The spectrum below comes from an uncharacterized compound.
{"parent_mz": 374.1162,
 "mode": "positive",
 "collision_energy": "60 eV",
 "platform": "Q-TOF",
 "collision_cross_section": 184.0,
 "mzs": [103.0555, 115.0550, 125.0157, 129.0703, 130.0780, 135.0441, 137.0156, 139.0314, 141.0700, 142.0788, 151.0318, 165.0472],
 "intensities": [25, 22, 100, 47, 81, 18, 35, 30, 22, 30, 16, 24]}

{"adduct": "[M+H]+", "neutral_mass": "373.1081", "precursor_ion": "C20H21ClNO4+", "fragments": "130.0780 C10H10+, 129.0703 C10H9+, 125.0157 C7H6Cl+", "diagnostic_ions": "125.0157 = chlorobenzyl", "formula": "C20H20ClNO4", "rdbe": "11", "groups": "carboxylic acid; amide; benzene ring; aryl chloride", "smiles": "O=C(O)c1cccc(CNC(=O)C2(c3cccc(Cl)c3)CCOCC2)c1", "name": "3-({[4-(3-chlorophenyl)oxan-4-yl]formamido}methyl)benzoic acid"}
